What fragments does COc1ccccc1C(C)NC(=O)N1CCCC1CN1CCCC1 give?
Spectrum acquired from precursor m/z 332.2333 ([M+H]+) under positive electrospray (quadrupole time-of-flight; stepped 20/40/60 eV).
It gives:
strong (>30%): 84.081 135.081 155.155 332.234
medium (5-30%): 72.081 77.039 79.054 103.055 105.070 127.087 181.134
weak (<5%): 120.057 198.161 261.160
CCS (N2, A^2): 181.5
